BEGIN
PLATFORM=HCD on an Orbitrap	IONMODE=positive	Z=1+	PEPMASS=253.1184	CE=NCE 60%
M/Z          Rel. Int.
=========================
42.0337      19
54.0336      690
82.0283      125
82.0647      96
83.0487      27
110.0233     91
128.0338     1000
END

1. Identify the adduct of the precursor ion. [M+H]+
2. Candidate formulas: C12H16N2O4 (+0.5 ppm), C10H18F2N2OS (+1.3 ppm), C7H17ClN6O2 (+3.9 ppm), C9H17FN2O5 (-4.1 ppm), C13H12N6 (-4.8 ppm); 6 CHNOPSFCl formulas within 5 ppm
3. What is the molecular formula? C12H16N2O4
4. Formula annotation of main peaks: 82.0647 C5H8N+; 82.0283 C4H4NO+; 54.0336 C3H4N+
5. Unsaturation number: 6
6. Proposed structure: Cc1nc(C(=O)N2CCC(CC(=O)O)CC2)co1
